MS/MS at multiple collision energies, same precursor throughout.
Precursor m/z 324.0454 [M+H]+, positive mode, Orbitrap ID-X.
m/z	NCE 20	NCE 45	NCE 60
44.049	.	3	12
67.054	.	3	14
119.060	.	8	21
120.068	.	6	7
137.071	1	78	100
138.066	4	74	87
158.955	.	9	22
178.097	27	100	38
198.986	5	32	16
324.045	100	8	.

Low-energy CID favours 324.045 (C12H15BrN5O+), whereas high-energy CID favours 137.071 (C7H9N2O+).
- Which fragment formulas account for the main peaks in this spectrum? 198.986 C7H8BrN2+, 178.097 C9H12N3O+, 158.955 C4H4BrN2+, 138.066 C6H8N3O+, 137.071 C7H9N2O+, 119.060 C7H7N2+, 44.049 C2H6N+
- What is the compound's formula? C12H14BrN5O
- Write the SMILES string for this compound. COc1cc(N2CC(Cn3cc(Br)cn3)C2)ncn1
